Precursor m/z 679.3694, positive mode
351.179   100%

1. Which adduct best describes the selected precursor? [2M+Na]+
2. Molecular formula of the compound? C18H24N4O2
3. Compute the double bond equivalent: 9
4. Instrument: Bruker timsTOF Pro 2
5. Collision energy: 20/40/60 eV combined
6. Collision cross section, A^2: 260.8
